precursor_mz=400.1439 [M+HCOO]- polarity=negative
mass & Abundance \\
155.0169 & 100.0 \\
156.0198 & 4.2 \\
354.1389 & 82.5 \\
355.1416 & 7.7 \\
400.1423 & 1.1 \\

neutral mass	355.1453
candidate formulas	C17H25NO5S (+1.0 ppm), C19H22N3O2P (+2.1 ppm), C18H18FN5O2 (+3.5 ppm); 56 CHNOPSFCl formulas within 10 ppm
formula	C17H25NO5S
precursor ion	C18H26NO7S-
neutral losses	CH2O2 (formic acid from the adduct) to 354.1389
smiles	Cc1ccc(S(=O)(=O)CCC(=O)NCC2(CO)CCOCC2)cc1
instrument	Bruker timsTOF Pro 2
collision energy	20 eV
ccs	189.7
